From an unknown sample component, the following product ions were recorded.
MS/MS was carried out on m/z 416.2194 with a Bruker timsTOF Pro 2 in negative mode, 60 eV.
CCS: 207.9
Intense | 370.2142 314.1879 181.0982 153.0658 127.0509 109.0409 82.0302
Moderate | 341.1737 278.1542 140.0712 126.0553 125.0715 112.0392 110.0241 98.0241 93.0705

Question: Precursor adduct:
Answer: [M+HCOO]-
Question: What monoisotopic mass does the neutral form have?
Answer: 371.2209
Question: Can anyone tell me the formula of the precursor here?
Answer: C22H30N3O5-
Question: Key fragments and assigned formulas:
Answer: 370.2142 C21H28N3O3-, 153.0658 C7H9N2O2-, 127.0509 C5H7N2O2-, 109.0409 C5H5N2O-, 82.0302 C4H4NO-
Question: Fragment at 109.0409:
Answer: C5H5N2O-
Question: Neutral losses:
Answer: CH2O2 (formic acid from the adduct) to 370.2142
Question: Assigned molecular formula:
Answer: C21H29N3O3
Question: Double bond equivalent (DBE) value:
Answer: 9
Question: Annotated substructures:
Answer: amide, lactam, tertiary amine, benzene ring, piperidine
Question: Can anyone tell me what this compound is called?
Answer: (2R)-N-{9-benzyl-1-oxa-9-azaspiro[5.5]undecan-4-yl}-5-oxopyrrolidine-2-carboxamide
Question: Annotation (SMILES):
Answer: O=C1CCC(C(=O)NC2CCOC3(CCN(Cc4ccccc4)CC3)C2)N1
